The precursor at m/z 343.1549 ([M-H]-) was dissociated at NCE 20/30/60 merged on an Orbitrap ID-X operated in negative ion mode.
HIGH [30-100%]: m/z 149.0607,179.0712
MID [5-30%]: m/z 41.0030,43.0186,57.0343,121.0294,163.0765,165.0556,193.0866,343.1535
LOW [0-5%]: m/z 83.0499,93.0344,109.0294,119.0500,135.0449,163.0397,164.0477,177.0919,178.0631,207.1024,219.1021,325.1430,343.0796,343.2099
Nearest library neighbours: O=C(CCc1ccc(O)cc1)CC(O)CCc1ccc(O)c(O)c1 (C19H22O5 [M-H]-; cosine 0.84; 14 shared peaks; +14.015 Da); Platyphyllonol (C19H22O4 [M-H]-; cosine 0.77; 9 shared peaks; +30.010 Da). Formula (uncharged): C20H24O5. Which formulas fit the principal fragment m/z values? 179.0712 C10H11O3-; 165.0556 C9H9O3-; 149.0607 C9H9O2-.
